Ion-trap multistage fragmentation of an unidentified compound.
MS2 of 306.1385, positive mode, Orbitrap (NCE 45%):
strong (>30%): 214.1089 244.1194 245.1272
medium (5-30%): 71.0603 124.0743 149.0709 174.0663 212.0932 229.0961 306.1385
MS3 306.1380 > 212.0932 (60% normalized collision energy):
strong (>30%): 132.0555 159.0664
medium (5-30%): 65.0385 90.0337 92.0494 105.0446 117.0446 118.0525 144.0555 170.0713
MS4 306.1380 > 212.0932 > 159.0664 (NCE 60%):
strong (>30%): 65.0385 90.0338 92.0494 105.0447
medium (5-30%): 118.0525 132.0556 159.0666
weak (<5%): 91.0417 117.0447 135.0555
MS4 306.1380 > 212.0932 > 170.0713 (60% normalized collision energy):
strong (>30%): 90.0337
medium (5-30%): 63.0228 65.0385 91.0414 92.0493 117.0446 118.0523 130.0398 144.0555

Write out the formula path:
C14H20N5OS+ -(C3H10OS)-> C11H10N5+ -(C3H3N)-> C8H7N4+
C14H20N5OS+ -(C3H10OS)-> C11H10N5+ -(CH2N2)-> C10H8N3+
adduct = [M+H]+
formula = C14H19N5OS
smiles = c1ccc(OC)c(Nc2nc(N)nc(C(C)SCC)n2)c1
name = 6-[1-(ethylsulfanyl)ethyl]-N-(2-methoxyphenyl)-1,3,5-triazine-2,4-diamine
